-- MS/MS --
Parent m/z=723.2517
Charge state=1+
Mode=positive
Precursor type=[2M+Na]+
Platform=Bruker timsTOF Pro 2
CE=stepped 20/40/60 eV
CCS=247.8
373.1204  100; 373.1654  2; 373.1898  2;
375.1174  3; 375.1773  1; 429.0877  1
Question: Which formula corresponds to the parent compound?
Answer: C17H20ClFN4O
